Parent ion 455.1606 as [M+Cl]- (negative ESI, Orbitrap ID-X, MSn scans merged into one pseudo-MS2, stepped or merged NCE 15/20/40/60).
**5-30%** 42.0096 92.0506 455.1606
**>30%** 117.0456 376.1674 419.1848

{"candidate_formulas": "C22H24N6O3 (+0.5 ppm), C12H31ClFN8O3P (-4.1 ppm), C22H27ClF2N4 (+4.7 ppm); 70 CHNOPSFCl formulas within 5 ppm", "formula": "C22H24N6O3", "fragments": "419.1848 C22H23N6O3-; 92.0506 C6H6N-", "rdbe": "14", "smiles": "COc1ccc(C2C(C(=O)NCc3nnnn3-c3ccccc3)CCC(=O)N2C)cc1"}
